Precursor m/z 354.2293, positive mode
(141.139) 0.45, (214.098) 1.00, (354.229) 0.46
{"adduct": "[M+H]+", "formula": "C20H27N5O", "precursor_ion": "C20H28N5O+", "fragments": "214.098 C12H12N3O+, 141.139 C8H17N2+", "rdbe": "10", "smiles": "n1c(C)c(NC(=O)N2CC3CCCN3CC2C)c(C)n1-c1ccccc1", "name": "N-(3,5-dimethyl-1-phenyl-1H-pyrazol-4-yl)-3-methyl-octahydropyrrolo[1,2-a]pyrazine-2-carboxamide", "instrument": "Bruker timsTOF Pro 2", "collision_energy": "20 eV", "ccs": "195.8"}
